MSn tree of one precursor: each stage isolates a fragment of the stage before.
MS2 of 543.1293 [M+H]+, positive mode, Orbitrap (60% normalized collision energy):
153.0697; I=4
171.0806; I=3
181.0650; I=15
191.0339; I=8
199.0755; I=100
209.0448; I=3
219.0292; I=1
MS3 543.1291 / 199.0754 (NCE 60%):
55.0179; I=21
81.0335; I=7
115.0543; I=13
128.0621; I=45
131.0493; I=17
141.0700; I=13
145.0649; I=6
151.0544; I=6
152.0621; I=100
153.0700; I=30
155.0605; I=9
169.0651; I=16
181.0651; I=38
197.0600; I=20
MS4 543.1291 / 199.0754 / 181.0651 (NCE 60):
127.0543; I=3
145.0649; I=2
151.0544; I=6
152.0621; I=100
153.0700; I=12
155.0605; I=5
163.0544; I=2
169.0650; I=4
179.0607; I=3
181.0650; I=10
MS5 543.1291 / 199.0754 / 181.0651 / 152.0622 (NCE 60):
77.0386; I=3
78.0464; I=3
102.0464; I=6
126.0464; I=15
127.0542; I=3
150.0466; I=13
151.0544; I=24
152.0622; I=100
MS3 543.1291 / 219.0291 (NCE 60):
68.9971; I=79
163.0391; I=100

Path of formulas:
C30H23O10+, minus C17H12O8 gives C13H11O2+, minus H2O gives C13H9O+, minus CHO gives C12H8+
C30H23O10+, minus C19H16O5 gives C11H7O5+
Question: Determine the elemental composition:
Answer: C30H22O10
Question: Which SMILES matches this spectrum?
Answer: c1c(O)cc(O)c2c(=O)c(C(C(=O)c3c(O)cc(O)cc3O)C(c3ccc(O)cc3)c3ccc(O)cc3)coc12
Question: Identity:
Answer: Chamaechromone
Question: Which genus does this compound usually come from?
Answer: Stellera
